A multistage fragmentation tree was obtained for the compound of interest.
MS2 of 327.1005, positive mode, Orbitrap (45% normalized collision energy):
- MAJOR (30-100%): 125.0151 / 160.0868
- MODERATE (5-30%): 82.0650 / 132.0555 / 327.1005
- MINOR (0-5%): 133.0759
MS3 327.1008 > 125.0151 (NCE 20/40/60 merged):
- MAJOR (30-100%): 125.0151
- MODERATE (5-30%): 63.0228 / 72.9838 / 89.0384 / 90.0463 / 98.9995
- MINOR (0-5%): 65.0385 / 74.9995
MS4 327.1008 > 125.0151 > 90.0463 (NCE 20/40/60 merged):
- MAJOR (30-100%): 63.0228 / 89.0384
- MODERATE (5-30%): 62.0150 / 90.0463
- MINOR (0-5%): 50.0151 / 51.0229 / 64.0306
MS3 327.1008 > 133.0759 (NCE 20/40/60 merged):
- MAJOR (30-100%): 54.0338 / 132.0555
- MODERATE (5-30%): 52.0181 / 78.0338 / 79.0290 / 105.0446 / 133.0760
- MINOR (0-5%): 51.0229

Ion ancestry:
C17H16ClN4O+ -(C10H10N4O)-> C7H6Cl+ -(Cl)-> C7H6+
ADDUCT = [M+H]+
FORMULA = C17H15ClN4O
SMILES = O=C(NCc1ccc(Cl)cc1)c1ccc2nc(C3CC3)cn2n1
